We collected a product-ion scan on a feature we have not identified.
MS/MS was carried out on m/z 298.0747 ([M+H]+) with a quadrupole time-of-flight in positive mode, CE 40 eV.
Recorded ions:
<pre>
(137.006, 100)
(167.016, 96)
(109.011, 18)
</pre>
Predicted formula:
C13H15NO5S
Assigned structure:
O=C(O)C1CN(C(=O)c2cc3c(s2)CCOC3)CCO1
